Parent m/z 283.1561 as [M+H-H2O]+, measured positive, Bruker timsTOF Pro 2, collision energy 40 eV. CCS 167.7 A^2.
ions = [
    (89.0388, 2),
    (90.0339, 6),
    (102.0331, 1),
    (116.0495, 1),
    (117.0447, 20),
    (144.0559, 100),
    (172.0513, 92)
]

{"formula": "C16H20N4O2", "fragments": "172.0513 C9H6N3O+; 144.0559 C8H6N3+", "smiles": "CC(C)(O)CN(C(=O)c1ccc(-c2ncn[nH]2)cc1)C1CC1"}
